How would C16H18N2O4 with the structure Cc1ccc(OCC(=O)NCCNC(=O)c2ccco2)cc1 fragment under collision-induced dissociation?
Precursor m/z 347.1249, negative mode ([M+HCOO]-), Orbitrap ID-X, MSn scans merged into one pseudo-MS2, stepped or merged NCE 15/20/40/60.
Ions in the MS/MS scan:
(41.998 37) CNO-
(44.998 100)
(67.019 29) C4H3O-
(100.004 15)
(106.066 16) C7H8N-
(107.050 39) C7H7O-
(110.025 5) C5H4NO2-
(111.009 65)
(125.024 9)
(164.072 14) C9H10NO2-
(175.088 12) C10H11N2O-
(189.103 3) C11H13N2O-
(200.072 5)
(233.093 10) C12H13N2O3-
(243.114 48) C14H15N2O2-
(301.120 60) C16H17N2O4-
